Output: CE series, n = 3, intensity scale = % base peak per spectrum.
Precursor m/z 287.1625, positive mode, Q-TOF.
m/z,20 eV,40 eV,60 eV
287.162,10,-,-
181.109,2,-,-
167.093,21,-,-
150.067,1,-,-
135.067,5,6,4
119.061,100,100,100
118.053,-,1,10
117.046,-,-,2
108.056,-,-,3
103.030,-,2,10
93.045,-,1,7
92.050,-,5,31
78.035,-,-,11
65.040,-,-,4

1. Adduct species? [M+H]+
2. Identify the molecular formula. C14H18N6O
3. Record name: 4-{[(2S,4R)-4-methoxy-2-(1H-1,2,4-triazol-5-yl)pyrrolidin-1-yl]methyl}-1-methyl-1H-pyrrole-2-carbonitrile
4. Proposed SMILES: COC1CC(c2ncn[nH]2)N(Cc2cc(C#N)n(C)c2)C1
